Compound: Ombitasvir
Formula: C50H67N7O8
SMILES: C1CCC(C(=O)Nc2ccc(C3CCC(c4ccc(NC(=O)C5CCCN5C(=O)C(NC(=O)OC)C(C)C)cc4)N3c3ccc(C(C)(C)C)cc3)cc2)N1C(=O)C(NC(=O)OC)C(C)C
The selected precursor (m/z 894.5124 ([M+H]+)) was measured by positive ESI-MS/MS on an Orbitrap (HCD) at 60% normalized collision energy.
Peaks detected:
strong (>30%): 70.065 [C4H8N+]
medium (5-30%): 130.086 [C6H12NO2+]
weak (<5%): 98.060
